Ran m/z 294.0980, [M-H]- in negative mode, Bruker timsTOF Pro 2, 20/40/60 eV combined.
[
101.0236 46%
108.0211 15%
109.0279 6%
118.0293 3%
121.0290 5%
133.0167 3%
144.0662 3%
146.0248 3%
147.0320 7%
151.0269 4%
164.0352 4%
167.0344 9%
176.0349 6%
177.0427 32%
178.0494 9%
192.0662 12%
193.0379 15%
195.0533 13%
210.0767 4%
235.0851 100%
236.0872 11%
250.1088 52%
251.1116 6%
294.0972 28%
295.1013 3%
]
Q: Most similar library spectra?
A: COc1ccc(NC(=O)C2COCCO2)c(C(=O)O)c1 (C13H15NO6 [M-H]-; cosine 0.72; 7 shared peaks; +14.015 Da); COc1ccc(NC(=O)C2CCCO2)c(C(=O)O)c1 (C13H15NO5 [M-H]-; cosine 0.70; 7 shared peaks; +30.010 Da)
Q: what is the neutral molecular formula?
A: C14H17NO6
Q: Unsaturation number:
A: 7
Q: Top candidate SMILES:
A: COc1ccc(O)c(C(=O)N2CCOCC2CC(=O)O)c1
